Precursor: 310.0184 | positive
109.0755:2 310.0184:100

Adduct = [M+H]+
Formula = C12H12BrN3O2
Name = 5-(5-BROMOFURAN-2-CARBONYL)-3-METHYL-3H,4H,5H,6H,7H-IMIDAZO[4,5-C]PYRIDINE
Smiles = O=C(c1ccc(Br)o1)N1CCc2ncn(C)c2C1
Instrument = Orbitrap ID-X
Collision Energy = 20% (normalized)
